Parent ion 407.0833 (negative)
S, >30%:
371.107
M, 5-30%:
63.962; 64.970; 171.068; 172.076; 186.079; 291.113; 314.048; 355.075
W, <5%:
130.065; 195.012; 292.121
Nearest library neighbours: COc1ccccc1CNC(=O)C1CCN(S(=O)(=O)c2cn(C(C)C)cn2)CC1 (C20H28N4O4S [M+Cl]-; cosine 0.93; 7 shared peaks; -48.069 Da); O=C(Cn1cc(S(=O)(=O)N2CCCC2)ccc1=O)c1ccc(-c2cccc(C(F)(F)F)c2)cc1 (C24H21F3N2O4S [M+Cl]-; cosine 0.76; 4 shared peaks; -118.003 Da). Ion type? [M+Cl]-. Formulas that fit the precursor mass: C19H20N2O4S (-1.3 ppm), C13H19F3N2O7 (-1.4 ppm), C15H13F5N6 (+4.6 ppm); 66 CHNOPSFCl formulas within 5 ppm. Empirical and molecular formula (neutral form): C19H20N2O4S. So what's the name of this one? 4-(3,5-DIMETHYL-1,2-OXAZOL-4-YL)-N-[(4-METHOXYPHENYL)METHYL]BENZENE-1-SULFONAMIDE. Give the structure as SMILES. COc1ccc(CNS(=O)(=O)c2ccc(-c3c(C)noc3C)cc2)cc1. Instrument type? Orbitrap ID-X. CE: stepped or merged NCE 15/20/60.
